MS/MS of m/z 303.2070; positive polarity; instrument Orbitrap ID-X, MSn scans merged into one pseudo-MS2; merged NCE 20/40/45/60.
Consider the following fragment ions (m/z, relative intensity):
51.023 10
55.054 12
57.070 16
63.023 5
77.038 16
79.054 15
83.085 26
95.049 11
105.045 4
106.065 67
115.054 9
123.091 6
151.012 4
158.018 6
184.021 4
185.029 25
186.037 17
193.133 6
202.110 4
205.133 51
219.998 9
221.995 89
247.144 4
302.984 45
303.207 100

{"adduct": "[M+H]+", "formula": "C18H26N2O2", "smiles": "c1(N2CCCCC2=O)ccc(NC(=O)CC(C)(C)C)cc1C"}
